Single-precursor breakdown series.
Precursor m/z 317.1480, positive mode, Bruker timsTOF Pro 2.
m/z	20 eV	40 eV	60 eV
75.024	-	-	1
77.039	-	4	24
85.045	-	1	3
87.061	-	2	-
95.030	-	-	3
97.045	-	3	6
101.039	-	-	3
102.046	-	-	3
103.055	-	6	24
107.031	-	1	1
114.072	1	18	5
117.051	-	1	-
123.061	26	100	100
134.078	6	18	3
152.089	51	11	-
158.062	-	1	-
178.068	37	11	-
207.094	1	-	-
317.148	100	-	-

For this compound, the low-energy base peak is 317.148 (C15H20F3N2O2+) and the high-energy base peak is 123.061 (C8H8F+).
{"adduct": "[M+H]+", "formula": "C15H19F3N2O2", "smiles": "Cc1cc(CNC(=O)N2CCC(O)(C(F)F)CC2)ccc1F", "name": "4-(difluoromethyl)-N-[(4-fluoro-3-methylphenyl)methyl]-4-hydroxypiperidine-1-carboxamide"}
